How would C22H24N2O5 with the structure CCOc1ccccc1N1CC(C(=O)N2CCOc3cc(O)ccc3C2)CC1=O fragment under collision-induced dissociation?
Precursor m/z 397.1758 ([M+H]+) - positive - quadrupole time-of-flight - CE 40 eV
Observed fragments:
120.0450	11
122.0610	15
126.0555	6
135.0687	19
150.0920	100
248.0929	3
CCS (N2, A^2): 189.6
